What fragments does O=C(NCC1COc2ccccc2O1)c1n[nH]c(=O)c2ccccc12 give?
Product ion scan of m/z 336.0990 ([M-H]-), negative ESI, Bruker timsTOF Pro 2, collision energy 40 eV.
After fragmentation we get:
102.0350 <11> C7H4N-,
108.0218 <5>,
109.0303 <50> C6H5O2-,
117.0455 <3> C7H5N2-,
145.0408 <100> C8H5N2O-,
226.0620 <4> C12H8N3O2-
CCS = 184.9
